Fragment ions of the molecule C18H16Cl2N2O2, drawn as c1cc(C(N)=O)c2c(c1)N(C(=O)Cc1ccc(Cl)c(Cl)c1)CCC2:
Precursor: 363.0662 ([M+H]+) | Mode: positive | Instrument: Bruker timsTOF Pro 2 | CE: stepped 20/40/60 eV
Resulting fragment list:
106.0659:51[C7H8N+] 123.0006:4[C7H4Cl+] 132.0813:5[C9H10N+] 134.0970:28[C9H12N+] 149.0717:3[C8H9N2O+] 158.9768:51[C7H5Cl2+] 160.0758:4[C10H10NO+] 177.1025:4[C10H13N2O+] 320.0602:20[C17H16Cl2NO+] 363.0664:100[C18H17Cl2N2O2+]
